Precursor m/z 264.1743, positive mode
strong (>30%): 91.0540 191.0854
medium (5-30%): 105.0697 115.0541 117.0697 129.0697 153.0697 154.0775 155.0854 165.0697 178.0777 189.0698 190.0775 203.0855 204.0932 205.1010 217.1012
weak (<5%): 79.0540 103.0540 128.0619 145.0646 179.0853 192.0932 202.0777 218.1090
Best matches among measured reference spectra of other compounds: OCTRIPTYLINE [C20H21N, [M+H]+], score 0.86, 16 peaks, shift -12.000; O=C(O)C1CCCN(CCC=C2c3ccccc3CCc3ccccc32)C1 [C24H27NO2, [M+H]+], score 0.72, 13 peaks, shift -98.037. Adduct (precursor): [M+H]+. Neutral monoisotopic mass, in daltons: 263.1674. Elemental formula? C19H21N. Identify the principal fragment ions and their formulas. 191.0854 C15H11+, 117.0697 C9H9+, 91.0540 C7H7+. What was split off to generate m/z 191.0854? C4H11N. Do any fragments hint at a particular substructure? 91.0540 = benzyl/tropylium. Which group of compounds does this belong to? Dibenzocycloheptenes. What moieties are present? secondary amine; benzene ring. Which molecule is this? protriptyline. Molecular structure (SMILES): CNCCCC1c2ccccc2C=Cc2ccccc21. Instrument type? Orbitrap ID-X. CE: NCE 60%.
